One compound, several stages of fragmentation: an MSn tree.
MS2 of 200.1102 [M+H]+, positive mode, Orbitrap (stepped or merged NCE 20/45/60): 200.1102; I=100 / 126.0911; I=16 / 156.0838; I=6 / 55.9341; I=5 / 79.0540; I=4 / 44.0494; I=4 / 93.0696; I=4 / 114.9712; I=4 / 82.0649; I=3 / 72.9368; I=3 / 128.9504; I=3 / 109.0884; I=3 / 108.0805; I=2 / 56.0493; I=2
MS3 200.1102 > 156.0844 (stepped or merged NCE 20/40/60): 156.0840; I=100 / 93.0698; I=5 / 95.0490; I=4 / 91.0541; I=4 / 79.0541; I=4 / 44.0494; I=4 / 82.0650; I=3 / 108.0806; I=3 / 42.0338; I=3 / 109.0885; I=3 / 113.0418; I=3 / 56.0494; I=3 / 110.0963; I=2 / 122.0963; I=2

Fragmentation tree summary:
C10H18NOS+ -(C2H4O)-> C8H14NS+
What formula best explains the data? C10H17NOS. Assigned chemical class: Azaspirodecane derivatives. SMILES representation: C12CCN(CC1)CC21CSC(C)O1. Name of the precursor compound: Cevimeline.
